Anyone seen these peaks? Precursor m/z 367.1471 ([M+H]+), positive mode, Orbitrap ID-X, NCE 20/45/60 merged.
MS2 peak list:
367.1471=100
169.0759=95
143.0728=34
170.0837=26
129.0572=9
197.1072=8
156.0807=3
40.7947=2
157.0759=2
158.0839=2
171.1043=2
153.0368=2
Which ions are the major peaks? 197.1072 C13H13N2+; 170.0837 C11H10N2+; 169.0759 C11H9N2+; 129.0572 C9H7N+. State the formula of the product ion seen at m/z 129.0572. C9H7N+. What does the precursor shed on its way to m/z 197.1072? C8H10O2S. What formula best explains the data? C21H22N2O2S. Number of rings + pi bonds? 12. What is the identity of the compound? 3-(3,4-dimethylbenzenesulfonyl)-4-(pyrrolidin-1-yl)quinoline. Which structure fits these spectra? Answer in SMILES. Cc1ccc(S(=O)(=O)c2cnc3ccccc3c2N2CCCC2)cc1C.
